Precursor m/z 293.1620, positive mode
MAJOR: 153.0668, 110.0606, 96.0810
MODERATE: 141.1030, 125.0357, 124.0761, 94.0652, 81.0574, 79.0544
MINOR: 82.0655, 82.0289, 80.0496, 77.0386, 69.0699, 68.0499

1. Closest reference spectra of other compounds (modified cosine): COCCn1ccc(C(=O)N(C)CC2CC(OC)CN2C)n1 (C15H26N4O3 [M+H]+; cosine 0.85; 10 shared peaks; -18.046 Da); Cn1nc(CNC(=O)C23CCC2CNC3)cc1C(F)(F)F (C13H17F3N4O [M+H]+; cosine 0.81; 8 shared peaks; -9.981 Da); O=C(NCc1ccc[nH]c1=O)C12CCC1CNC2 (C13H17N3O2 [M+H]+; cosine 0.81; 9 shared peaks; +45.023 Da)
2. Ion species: [M+H]+
3. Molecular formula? C14H20N4O3
4. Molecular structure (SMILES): CCn1cc(CNC(=O)C23CCC2CNC3)c(=O)[nH]c1=O
5. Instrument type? Bruker timsTOF Pro 2
6. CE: 40 eV
7. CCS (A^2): 175.7
